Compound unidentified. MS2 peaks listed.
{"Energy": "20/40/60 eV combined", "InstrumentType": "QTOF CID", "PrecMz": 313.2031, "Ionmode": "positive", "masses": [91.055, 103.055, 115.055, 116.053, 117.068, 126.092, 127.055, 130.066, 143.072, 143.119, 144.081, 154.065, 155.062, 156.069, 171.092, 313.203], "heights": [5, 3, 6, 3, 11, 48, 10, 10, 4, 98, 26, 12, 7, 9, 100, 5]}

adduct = [M+H]+
neutral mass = 312.1950
fragments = 171.092 C11H11N2+; 156.069 C10H8N2+; 154.065 C11H8N+; 143.119 C7H15N2O+; 126.092 C7H12NO+
formula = C18H24N4O
rdbe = 9
groups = amide, tertiary amine, benzene ring, piperidine, pyrazole
smiles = Cc1cccc(-c2[nH]ncc2CN2CCCC(CC(N)=O)C2)c1
name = 2-(1-{[5-(3-methylphenyl)-1H-pyrazol-4-yl]methyl}piperidin-3-yl)acetamide
